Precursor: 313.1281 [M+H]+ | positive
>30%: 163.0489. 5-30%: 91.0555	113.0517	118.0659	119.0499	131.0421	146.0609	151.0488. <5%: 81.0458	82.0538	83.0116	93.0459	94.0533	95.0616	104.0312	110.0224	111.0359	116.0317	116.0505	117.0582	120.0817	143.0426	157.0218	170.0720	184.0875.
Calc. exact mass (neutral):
312.1198
Which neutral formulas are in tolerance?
C15H20O7 (-0.3 ppm), C14H15F3N4O (+3.3 ppm), C13H26Cl2N2S (+4.6 ppm), C14H23F3S2 (+4.8 ppm), C11H19F3N4OS (-7.5 ppm); 43 CHNOPSFCl formulas within 10 ppm
Which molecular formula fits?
C14H15F3N4O
Any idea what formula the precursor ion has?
C14H16F3N4O+
What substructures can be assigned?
amide, aniline nitrogen, benzene ring, imidazole, trifluoromethyl
Elucidated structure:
Cc1cccc(C(N)=O)c1NCc1nccn1CC(F)(F)F
MS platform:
Bruker timsTOF Pro 2
CE:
60 eV
Collision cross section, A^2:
162.7
